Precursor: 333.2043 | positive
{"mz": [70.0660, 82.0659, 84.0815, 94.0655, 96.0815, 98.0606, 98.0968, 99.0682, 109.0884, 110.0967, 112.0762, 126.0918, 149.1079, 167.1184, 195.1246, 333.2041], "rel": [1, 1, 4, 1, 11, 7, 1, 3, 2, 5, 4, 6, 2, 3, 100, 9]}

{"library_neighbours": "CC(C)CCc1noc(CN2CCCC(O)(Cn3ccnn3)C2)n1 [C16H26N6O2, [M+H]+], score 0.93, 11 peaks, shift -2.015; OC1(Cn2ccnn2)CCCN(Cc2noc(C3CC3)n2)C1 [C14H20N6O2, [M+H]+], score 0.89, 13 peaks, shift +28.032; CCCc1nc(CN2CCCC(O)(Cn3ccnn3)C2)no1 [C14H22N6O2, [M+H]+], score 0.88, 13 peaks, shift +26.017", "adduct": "[M+H]+", "formula": "C16H24N6O2", "precursor_ion": "C16H25N6O2+", "fragments": "195.1246 C9H15N4O+, 98.0606 C5H8NO+, 96.0815 C6H10N+", "smiles": "N1(Cc2nc(C3CCCC3)no2)CCCC(O)(Cn2ccnn2)C1", "instrument": "Bruker timsTOF Pro 2", "collision_energy": "20/40/60 eV combined", "ccs": "178.0"}
